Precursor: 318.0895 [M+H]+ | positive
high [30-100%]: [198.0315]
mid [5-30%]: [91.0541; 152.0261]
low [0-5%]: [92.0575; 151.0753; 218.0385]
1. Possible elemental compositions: C17H16ClNO3 (+1.1 ppm), C15H18ClF2NS (+1.8 ppm), C8H20N3O6PS (+3.7 ppm); 29 CHNOPSFCl formulas within 5 ppm
2. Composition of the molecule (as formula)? C17H16ClNO3
3. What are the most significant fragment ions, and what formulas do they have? 198.0315 C9H9ClNO2+; 152.0261 C8H7ClN+; 91.0541 C7H7+
4. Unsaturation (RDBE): 10
5. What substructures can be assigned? carboxylic acid, ketone, aniline nitrogen, benzene ring, aryl chloride
6. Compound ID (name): 2-(3-chloro-2-methylanilino)-4-oxo-4-phenylbutanoic acid
7. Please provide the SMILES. Cc1c(Cl)cccc1NC(CC(=O)c1ccccc1)C(=O)O
8. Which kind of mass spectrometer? Orbitrap ID-X
9. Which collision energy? NCE 20
